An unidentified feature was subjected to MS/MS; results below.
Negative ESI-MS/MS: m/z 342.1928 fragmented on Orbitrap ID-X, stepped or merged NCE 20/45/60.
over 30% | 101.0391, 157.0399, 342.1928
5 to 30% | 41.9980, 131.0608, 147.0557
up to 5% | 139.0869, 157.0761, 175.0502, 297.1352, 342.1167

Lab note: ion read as [M-H]-, so M = 342.1928 + 1.0073 = 343.2001 Da.
Note: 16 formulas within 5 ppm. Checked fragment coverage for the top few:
C10H29N7O4S -0.3 ppm, 50%
C18H25N5O2 -2.2 ppm, 100%
C11H30FN7S2 +3.7 ppm, 41%
Fragment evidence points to C18H25N5O2; deviation -2.2 ppm, 9 rings plus double bonds.
Interpreting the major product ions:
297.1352 C16H17N4O2-, loss of dimethylamine or ethylamine (C2H7N)
157.0399 C9H5N2O-, loss of C9H19N3O
147.0557 C8H7N2O-, loss of C10H17N3O
131.0608 C8H7N2-, loss of C10H17N3O2
41.9980 CNO-, loss of C17H24N4O; cyanate
Fragment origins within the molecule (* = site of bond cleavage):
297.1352 *C(=O)N1CCN(C(=O)Cc2[nH]nc3ccccc23)C(C)(C)C1
157.0399 *C(=O)Cc1[nH]nc2ccccc12
131.0608 *Cc1[nH]nc2ccccc12
Confirmed: CN(C)C(=O)N1CCN(C(=O)Cc2[nH]nc3ccccc23)C(C)(C)C1 (C18H25N5O2).
